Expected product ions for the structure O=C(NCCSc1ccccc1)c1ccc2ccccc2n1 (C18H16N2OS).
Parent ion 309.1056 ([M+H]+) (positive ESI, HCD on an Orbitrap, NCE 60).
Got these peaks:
30-100%	109.010 [C6H5S+] 135.026 [C8H7S+] 146.060
5-30%	58.995 [C2H3S+] 103.054 128.049 [C9H6N+] 137.042 [C8H9S+] 155.060 [C10H7N2+]
